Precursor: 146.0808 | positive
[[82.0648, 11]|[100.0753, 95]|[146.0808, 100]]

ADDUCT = [M+H]+
FORMULA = C6H11NO3
NEUTRAL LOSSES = CH2O2 (formic acid (or H2O + CO)) to 100.0753
SMILES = CC1(C(=O)O)CC(O)CN1
NAME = 4-Hydroxy-2-methylpyrrolidine-2-carboxylic acid
INSTRUMENT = Orbitrap ID-X
COLLISION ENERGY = NCE 15
